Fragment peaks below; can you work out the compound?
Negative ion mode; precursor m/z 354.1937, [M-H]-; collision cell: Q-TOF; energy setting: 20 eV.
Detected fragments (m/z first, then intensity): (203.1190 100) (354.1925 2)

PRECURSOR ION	C19H24N5O2-
FRAGMENTS	203.1190 C12H15N2O-
FORMULA	C19H25N5O2
SMILES	CC(C)n1cc(NC(=O)N2CCC(NC(=O)c3ccccc3)CC2)cn1
NAME	4-benzamido-N-[1-(propan-2-yl)-1H-pyrazol-4-yl]piperidine-1-carboxamide
